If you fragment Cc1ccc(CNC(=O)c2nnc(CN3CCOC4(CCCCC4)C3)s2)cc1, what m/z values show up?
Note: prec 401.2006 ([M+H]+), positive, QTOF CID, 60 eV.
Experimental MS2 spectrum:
big peaks (> 30 %): 168.1391 [C10H18NO+]	95.0861 [C7H11+]. mid-size peaks (5–30 %): 86.0606 [C4H8NO+]. small peaks (≤ 5 %): 74.0605 [C3H8NO+]	138.1285 [C9H16N+]	93.0704 [C7H9+]	105.0707 [C8H9+]	70.0654 [C4H8N+]	140.1437 [C9H18N+].
CCS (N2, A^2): 211.0
